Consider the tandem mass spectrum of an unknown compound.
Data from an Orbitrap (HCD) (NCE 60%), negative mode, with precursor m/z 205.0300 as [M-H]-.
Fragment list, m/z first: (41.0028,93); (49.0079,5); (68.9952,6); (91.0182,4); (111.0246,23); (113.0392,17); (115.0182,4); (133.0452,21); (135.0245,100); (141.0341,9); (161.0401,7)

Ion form [M-H]-; neutral M computed as 205.0300 + 1.0073 = 206.0373.
Mass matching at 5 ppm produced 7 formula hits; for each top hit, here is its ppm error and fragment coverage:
C6H8ClFN4O +1.0 ppm, 54%
C5H8FN4O2P +1.9 ppm, 88%
C11H7FO3 -3.1 ppm, 98%
Checked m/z 133.0452 again - fits C9H6F- under C11H7FO3, nothing fits under C5H8FN4O2P.
Preferred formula C11H7FO3 -- -3.1 ppm, RDBE 8, strongest fragment support.
Candidate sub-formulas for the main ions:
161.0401 C10H6FO-, loss of carbon dioxide (CO2)
141.0341 C10H5O-, loss of CHFO2
133.0452 C9H6F-, loss of C2O3
113.0392 C9H5-, loss of C2HFO3
111.0246 C6H4FO-, loss of C5H2O2
91.0182 C6H3O-, loss of C5H3FO2
49.0079 C4H-, loss of C7H5FO3
The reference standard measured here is 5-fluoro-2-(furan-3-yl)benzoic acid, C11H7FO3, O=C(O)c1cc(F)ccc1-c1ccoc1.
